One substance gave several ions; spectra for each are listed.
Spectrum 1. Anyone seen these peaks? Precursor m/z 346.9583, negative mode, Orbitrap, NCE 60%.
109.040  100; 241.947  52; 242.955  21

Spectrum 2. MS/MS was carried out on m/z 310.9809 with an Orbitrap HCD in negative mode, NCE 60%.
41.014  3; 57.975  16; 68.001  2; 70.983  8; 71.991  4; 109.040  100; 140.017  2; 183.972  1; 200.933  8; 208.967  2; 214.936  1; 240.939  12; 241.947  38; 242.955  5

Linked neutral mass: 311.9889 from 346.9583 as [M+Cl]-; 311.9882 from 310.9809 as [M-H]-
Formula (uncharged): C13H10Cl2N2OS
What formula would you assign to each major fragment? from the [M+Cl]- precursor, 242.955 C9H5Cl2N2S-
SMILES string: O=C(Nc1nc(-c2ccc(Cl)c(Cl)c2)cs1)C1CC1
